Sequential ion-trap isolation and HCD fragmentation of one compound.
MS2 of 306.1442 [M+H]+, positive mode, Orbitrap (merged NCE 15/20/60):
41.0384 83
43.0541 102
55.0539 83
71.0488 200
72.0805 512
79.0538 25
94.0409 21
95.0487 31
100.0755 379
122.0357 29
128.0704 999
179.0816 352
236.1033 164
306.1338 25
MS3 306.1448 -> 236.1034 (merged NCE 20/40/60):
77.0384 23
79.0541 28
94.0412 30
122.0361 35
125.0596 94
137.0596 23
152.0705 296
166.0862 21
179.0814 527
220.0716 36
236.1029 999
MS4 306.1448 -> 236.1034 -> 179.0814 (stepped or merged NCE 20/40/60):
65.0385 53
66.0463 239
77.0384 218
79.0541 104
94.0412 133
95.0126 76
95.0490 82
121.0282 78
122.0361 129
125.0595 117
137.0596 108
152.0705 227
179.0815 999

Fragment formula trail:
C15H20N3O4+ -(C4H6O)-> C11H14N3O3+ -(C2H3NO)-> C9H11N2O2+
Question: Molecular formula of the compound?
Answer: C15H19N3O4
Question: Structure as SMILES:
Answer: COc1ccc(-c2noc(CNC(=O)C(C)C)n2)cc1OC
Question: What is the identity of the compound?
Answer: N-{[3-(3,4-dimethoxyphenyl)-1,2,4-oxadiazol-5-yl]methyl}-2-methylpropanamide
